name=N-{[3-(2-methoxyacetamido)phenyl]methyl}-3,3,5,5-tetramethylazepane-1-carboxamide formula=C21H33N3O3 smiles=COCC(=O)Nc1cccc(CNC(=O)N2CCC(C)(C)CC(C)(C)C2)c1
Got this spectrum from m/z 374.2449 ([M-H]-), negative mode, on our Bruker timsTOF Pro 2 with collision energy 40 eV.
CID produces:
ABUNDANT	219.0776 [C11H11N2O3-] / 374.2473 [C21H32N3O3-]
LESS ABUNDANT	147.0568 [C8H7N2O-] / 164.0714 [C9H10NO2-]
LOW ABUNDANCE	191.0812 [C10H11N2O2-] / 119.0631 [C7H7N2-] / 302.2243 [C18H28N3O-]
CCS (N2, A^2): 195.3
